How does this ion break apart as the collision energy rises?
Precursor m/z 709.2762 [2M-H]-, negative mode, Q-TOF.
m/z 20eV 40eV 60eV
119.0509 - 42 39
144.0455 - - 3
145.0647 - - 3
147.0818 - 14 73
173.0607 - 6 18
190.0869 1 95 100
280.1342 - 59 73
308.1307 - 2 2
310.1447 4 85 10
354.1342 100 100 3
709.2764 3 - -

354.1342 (C20H20NO5-) is most intense at low collision energy but is overtaken by 190.0869 (C11H12NO2-) at high collision energy.
Top-ranked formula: C20H21NO5. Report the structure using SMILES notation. c1cccc2c1C(CC(=O)NCc1ccc(OC)c(C(=O)O)c1)CCO2.
